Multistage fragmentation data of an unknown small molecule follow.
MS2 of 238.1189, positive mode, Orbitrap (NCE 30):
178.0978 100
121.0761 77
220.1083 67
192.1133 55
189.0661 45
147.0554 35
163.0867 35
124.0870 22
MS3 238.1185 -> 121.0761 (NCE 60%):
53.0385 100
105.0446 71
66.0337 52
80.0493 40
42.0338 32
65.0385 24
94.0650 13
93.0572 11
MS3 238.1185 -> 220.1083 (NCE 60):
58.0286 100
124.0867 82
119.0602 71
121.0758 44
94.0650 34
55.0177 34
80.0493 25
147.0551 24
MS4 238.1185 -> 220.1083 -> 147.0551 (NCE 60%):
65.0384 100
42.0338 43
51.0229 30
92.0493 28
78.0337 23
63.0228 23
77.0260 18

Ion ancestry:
C11H16N3O3+ -(C4H7NO3)-> C7H9N2+
C11H16N3O3+ -(H2O)-> C11H14N3O2+ -(C3H7NO)-> C8H7N2O+
Which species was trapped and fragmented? [M+H]+. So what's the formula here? C11H15N3O3. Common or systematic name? 1-methyl-2-(1-methyl-1H-pyrazol-4-yl)-6-oxopiperidine-3-carboxylic acid. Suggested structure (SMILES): CN1C(=O)CCC(C(=O)O)C1c1cnn(C)c1.
